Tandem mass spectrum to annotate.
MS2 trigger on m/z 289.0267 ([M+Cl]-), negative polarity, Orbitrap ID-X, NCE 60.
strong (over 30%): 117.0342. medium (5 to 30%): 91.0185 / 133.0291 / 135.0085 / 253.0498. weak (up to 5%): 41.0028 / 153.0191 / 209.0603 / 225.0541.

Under [M+Cl]-, neutral M equals 289.0267 - 34.9694 = 254.0573 Da.
15 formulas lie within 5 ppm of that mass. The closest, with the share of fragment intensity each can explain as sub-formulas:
C13H12F2OS -1.5 ppm, 86%
C9H11N4O3P +1.7 ppm, 87%
C15H10O4 -2.4 ppm, 99%
C6H12FN4O4P -2.8 ppm, 89%
Note: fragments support C15H10O4 best. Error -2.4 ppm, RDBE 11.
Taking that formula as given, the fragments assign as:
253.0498 C15H9O4-, loss of hydrogen chloride (ClH)
133.0291 C8H5O2-, loss of C7H5ClO2
117.0342 C8H5O-, loss of C7H5ClO3
91.0185 C6H3O-, loss of C9H7ClO3
Suggested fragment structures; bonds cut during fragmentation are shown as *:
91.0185 *c1ccc(O)cc1
Thus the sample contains 4',5-Dihydroxyflavone (C15H10O4), drawn as O=c1cc(-c2ccc(O)cc2)oc2cccc(O)c12.
Compound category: Phenylpropanoids and polyketides > Flavonoids > Flavones
